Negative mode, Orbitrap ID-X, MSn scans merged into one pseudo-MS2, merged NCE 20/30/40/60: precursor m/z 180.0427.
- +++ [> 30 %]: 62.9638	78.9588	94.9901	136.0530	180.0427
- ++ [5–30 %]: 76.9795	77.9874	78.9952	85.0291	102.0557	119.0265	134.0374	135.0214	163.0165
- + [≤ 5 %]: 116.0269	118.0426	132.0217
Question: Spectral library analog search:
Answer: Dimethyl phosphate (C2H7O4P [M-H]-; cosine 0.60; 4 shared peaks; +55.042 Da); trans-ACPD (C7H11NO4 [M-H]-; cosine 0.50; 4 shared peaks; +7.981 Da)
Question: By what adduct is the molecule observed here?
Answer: [M-H]-
Question: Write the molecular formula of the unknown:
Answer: C5H12NO4P
Question: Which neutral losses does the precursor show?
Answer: CO2 (carbon dioxide) to 136.0530
Question: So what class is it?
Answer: Organic acids and derivatives > Carboxylic acids and derivatives > Amino acids, peptides, and analogues
Question: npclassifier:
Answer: Amino acids and Peptides; Small peptides
Question: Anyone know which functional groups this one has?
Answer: carboxylic acid; primary amine
Question: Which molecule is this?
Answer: Phosphinothricin
Question: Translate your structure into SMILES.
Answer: CP(=O)(O)CCC(N)C(=O)O
Question: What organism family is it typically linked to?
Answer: Streptomycetaceae
